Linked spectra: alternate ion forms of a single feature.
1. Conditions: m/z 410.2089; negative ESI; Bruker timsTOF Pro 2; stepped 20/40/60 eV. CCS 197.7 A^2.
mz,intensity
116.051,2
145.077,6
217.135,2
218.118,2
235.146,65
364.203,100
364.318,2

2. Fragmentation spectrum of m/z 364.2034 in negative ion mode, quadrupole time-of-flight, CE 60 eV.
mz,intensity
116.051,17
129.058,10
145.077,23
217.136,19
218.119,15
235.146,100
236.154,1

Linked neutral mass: 365.2107 from 410.2089 as [M+HCOO]-; 365.2107 from 364.2034 as [M-H]-
Top-ranked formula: C22H27N3O2. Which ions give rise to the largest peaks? from the [M-H]- precursor, 235.146 C13H19N2O2-; 218.119 C13H16NO2-; 217.136 C13H17N2O-; 145.077 C9H9N2-; 116.051 C8H6N-. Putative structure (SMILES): O=C(CNC(=O)C12CC3CC(CC(C3)C1)C2)NCc1cc2ccccc2[nH]1.
